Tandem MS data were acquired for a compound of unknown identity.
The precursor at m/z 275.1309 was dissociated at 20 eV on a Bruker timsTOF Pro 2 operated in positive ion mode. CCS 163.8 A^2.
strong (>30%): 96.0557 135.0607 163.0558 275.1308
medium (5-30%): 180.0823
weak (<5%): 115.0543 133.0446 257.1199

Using [M+H]+, the arithmetic 275.1309 - 1.0073 gives 274.1236 Da for M.
Accurate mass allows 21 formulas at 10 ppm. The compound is C14H15FN4O (+2.3 ppm, 9 rings plus double bonds).
What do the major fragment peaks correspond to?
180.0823 C10H11FNO+, loss of C4H5N3
163.0558 C10H8FO+, loss of C4H8N4
135.0607 C9H8F+, loss of C5H8N4O
96.0557 C4H6N3+, loss of C10H10FNO
Portions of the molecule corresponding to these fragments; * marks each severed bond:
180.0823 *NC(=O)C1(c2cccc(F)c2)CC1
163.0558 *C(=O)C1(c2cccc(F)c2)CC1
135.0607 *C1(c2cccc(F)c2)CC1
96.0557 *C(C)c1nc[nH]n1
The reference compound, CC(NC(=O)C1(c2cccc(F)c2)CC1)c1nc[nH]n1, has the formula C14H15FN4O.
